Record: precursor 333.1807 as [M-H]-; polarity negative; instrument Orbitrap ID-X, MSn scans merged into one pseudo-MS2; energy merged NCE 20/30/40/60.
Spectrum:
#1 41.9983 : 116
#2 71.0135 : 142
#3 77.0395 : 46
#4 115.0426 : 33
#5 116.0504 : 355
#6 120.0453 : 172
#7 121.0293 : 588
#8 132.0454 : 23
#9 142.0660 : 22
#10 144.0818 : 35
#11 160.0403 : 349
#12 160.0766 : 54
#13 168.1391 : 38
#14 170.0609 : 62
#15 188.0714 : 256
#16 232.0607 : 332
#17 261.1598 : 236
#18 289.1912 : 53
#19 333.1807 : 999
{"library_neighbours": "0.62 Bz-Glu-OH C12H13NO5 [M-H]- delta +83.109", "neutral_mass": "334.1893", "formula": "C18H26N2O4", "class": "Organic acids and derivatives > Carboxylic acids and derivatives > Amino acids, peptides, and analogues", "smiles": "CCCN(CCC)C(=O)C(CCC(=O)O)NC(=O)c1ccccc1", "name": "proglumide"}
